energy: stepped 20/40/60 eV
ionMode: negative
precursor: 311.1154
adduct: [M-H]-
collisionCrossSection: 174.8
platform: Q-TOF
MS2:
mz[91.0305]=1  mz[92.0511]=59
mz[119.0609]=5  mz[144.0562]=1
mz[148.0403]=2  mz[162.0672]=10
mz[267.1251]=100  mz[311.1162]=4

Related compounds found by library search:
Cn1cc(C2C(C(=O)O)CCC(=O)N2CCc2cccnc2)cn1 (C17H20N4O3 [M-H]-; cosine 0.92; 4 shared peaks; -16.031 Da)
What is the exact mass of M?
312.1222
Which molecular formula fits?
C16H16N4O3
Which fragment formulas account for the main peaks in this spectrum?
267.1251 C15H15N4O-; 162.0672 C8H8N3O-; 92.0511 C6H6N-
Neutral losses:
CO2 (carbon dioxide) to 267.1251
Identity:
2-[(2-cyclopropylpyrimidin-4-yl)formamido]-3-(pyridin-4-yl)propanoic acid
Assigned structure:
O=C(NC(Cc1ccncc1)C(=O)O)c1ccnc(C2CC2)n1
